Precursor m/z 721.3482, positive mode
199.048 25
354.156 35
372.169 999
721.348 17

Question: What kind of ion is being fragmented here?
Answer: [2M+Na]+
Question: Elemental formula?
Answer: C21H23N3O2
Question: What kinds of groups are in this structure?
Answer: amide, alcohol, benzene ring, pyridine, pyrrolidine, imidazole
Question: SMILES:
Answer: O=C(Cc1cn2ccccc2n1)N1CCCC1(CO)Cc1ccccc1
Question: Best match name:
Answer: 1-[2-benzyl-2-(hydroxymethyl)pyrrolidin-1-yl]-2-{imidazo[1,2-a]pyridin-2-yl}ethan-1-one
Question: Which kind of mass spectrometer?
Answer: Bruker timsTOF Pro 2
Question: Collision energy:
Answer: 20/40/60 eV combined
Question: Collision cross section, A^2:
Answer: 262.2
